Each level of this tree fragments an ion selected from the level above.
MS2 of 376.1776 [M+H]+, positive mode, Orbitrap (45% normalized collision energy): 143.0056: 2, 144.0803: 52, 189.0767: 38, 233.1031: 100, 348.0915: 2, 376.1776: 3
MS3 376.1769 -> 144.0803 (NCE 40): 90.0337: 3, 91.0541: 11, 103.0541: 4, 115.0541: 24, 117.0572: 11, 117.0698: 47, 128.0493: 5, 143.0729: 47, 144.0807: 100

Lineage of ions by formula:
C21H22N5O2+ -(C11H12N4O2)-> C10H10N+
FORMULA: C21H21N5O2
SMILES: O=c1c2cnc(N3CCOCC3)nc2ccn1CCc1c[nH]c2ccccc12
